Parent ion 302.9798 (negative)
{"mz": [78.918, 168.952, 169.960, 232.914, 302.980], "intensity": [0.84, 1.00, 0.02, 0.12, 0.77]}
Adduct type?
[M-H]-
Formula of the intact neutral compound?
C10H13BrN2O2S
Composition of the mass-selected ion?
C10H12BrN2O2S-
MS2 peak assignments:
232.914 C6H4BrNO2S-, 168.952 C6H4BrN-, 78.918 Br-
Identify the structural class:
Benzene and substituted derivatives / Sulfanilides
Which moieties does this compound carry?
aniline nitrogen; sulfonamide; benzene ring; pyrrolidine; aryl bromide
Annotated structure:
O=S(=O)(Nc1ccc(Br)cc1)N1CCCC1
Which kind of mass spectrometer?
Orbitrap ID-X
CE:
merged NCE 20/45/60
